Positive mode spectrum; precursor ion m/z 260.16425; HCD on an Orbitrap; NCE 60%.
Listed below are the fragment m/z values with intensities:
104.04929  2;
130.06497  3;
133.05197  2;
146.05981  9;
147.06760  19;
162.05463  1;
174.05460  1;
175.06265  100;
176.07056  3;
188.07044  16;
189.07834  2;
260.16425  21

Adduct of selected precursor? [M+H]+. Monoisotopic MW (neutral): 259.1572. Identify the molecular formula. C16H21NO2. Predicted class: Organoheterocyclic compounds / Quinolines and derivatives. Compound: 2-HEPTYL-3-HYDROXY-4-QUINOLONE. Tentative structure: C(CC)CCCCc1[nH]c2ccccc2c(=O)c1O. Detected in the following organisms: Pseudomonas aeruginosa.
